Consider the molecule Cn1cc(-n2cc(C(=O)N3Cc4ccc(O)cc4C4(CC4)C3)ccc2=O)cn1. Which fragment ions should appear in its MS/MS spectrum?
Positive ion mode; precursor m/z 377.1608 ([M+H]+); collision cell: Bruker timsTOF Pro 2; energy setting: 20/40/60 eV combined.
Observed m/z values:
150.0674 10
159.0699 6
174.0672 9
174.0924 21
202.0618 39
204.0777 32
377.1613 100
